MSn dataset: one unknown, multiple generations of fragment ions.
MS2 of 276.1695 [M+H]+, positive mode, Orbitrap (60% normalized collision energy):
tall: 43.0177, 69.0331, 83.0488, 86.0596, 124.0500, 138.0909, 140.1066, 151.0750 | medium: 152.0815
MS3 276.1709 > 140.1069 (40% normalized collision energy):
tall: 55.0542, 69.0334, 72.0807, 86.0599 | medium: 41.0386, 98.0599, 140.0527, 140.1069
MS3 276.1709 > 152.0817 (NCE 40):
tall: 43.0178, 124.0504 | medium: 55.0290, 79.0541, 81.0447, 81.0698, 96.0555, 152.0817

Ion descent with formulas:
C15H22N3O2+ -(C7H8N2O)-> C8H14NO+
C15H22N3O2+ -(C8H12O)-> C7H10N3O+
Q: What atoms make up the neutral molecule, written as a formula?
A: C15H21N3O2
Q: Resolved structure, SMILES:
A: CCc1[nH]nc(NC(=O)c2cc(C(C)C)oc2C)c1C
Q: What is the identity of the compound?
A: N-(3-ethyl-4-methyl-1H-pyrazol-5-yl)-2-methyl-5-(propan-2-yl)furan-3-carboxamide
